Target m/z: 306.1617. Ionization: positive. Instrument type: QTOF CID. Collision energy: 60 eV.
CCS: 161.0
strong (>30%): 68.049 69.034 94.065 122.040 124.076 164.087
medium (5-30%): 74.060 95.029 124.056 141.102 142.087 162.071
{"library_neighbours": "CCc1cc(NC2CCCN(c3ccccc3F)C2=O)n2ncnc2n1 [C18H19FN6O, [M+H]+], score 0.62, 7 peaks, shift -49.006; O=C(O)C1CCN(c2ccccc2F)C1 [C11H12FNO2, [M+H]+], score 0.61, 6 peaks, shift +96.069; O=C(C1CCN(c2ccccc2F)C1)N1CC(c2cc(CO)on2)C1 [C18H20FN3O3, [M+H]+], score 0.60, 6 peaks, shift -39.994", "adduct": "[M+H]+", "neutral_mass": "305.1540", "formula": "C16H20FN3O2", "rdbe": "8", "groups": "amide; aniline nitrogen; benzene ring; pyrrolidine; aryl fluoride", "name": "N-(1-acetylazetidin-3-yl)-1-(2-fluorophenyl)pyrrolidine-3-carboxamide", "smiles": "CC(=O)N1CC(NC(=O)C2CCN(c3ccccc3F)C2)C1"}
